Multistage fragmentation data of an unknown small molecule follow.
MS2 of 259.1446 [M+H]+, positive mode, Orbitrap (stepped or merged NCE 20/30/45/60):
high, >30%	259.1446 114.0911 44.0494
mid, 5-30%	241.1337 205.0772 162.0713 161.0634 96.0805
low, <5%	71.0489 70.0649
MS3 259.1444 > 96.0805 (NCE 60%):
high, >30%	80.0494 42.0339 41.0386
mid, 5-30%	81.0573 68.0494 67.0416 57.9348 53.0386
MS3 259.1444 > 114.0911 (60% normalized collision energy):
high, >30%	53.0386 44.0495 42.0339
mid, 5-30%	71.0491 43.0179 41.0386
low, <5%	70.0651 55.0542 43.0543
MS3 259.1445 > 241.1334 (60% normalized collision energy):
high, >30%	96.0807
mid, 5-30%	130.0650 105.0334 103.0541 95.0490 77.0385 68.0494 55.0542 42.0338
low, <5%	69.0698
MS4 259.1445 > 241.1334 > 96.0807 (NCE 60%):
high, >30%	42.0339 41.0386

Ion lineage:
C15H19N2O2+ -(C9H9NO2)-> C6H10N+
C15H19N2O2+ -(C9H7NO)-> C6H12NO+
C15H19N2O2+ -(H2O)-> C15H17N2O+ -(C9H7NO)-> C6H10N+
FORMULA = C15H18N2O2
SMILES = OC1CCN(Cc2cc(-c3ccccc3)on2)CC1
